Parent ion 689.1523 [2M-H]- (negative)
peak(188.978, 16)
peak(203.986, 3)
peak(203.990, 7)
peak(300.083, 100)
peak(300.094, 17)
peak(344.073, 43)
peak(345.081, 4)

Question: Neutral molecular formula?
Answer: C15H20ClNO4S
Question: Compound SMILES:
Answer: Cc1ccc(Cl)cc1S(=O)(=O)N1CCCC(CCC(=O)O)C1
Question: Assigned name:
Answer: 3-[1-(5-chloro-2-methylbenzenesulfonyl)piperidin-3-yl]propanoic acid
Question: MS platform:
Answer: Bruker timsTOF Pro 2
Question: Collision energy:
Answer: 60 eV
Question: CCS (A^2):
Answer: 242.3
